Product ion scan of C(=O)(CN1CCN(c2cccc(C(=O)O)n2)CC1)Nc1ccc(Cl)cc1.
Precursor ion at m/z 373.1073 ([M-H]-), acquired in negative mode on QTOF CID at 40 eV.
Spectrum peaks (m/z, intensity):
data = {
    126.0115: (100, "C6H5ClN-"),
    119.0612: (13, "C7H7N2-"),
    329.1176: (13, "C17H18ClN4O-"),
    93.0465: (11, "C5H5N2-"),
    223.0642: (8, "C11H12ClN2O-"),
    82.0307: (6, "C4H4NO-"),
    96.0461: (5, "C5H6NO-"),
    209.0482: (4, "C10H10ClN2O-"),
    152.0269: (3, "C8H7ClN-")
}
